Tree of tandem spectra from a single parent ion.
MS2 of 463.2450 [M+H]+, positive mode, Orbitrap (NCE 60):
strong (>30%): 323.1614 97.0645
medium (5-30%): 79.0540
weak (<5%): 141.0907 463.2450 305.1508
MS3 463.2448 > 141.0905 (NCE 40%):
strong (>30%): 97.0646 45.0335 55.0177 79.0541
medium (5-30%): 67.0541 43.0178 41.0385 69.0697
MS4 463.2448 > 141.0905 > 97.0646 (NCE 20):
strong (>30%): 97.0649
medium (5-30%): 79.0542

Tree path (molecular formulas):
C25H31N6O3+ -(C17H18N6O)-> C8H13O2+ -(C2H4O)-> C6H9O+
FORMULA	C25H30N6O3
SMILES	C1COC2(CCC(n3ncc4c(N5CC6CCC(C5)O6)nc(-c5ccc(N)cc5)nc43)CC2)O1
